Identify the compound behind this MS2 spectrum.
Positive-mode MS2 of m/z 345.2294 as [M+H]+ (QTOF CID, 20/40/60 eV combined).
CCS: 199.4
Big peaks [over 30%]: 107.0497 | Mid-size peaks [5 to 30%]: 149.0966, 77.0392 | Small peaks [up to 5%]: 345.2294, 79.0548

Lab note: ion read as [M+H]+, so M = 345.2294 - 1.0073 = 344.2221 Da.
For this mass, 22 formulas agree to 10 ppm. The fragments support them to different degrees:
C12H28N10S +0.6 ppm, 100%
C19H28N4O2 +2.6 ppm, 100%
C14H29ClN8 +5.1 ppm, 100%
C14H26F2N8 -7.9 ppm, 100%
Fragment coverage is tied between C19H28N4O2 and C12H28N10S; the assignment is C19H28N4O2 (+2.6 ppm, RDBE 8).
Reading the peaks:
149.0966 C10H13O+, loss of C9H16N4O
107.0497 C7H7O+, loss of C12H22N4O; hydroxybenzyl
77.0392 C6H5+, loss of C13H24N4O2; phenyl
Fragmentation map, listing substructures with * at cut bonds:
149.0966 *Cc1ccc(OC(C)C)cc1
107.0497 *Cc1ccc(O*)cc1
77.0392 *c1ccc(*)cc1
Best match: Cc1nnc(C2CC(O)C(CNCc3ccc(OC(C)C)cc3)C2)[nH]1 [C19H28N4O2]
